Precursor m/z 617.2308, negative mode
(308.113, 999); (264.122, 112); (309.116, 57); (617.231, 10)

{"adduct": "[2M-H]-", "formula": "C13H18F3NO4", "instrument": "Bruker timsTOF Pro 2", "collision_energy": "20 eV", "ccs": "229.8"}
